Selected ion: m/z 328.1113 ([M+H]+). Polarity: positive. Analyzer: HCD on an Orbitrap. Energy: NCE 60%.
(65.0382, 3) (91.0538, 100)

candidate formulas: C17H17N3O2S (-0.4 ppm), C9H19ClFN7OS (-1.3 ppm), C14H21ClF3NS (+1.5 ppm); 29 CHNOPSFCl formulas within 5 ppm
formula: C17H17N3O2S
diagnostic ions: 91.0538 = benzyl/tropylium
groups: methoxy, benzene ring
smiles: COc1ccc(-c2n[nH]c(=S)n2Cc2ccccc2)cc1OC
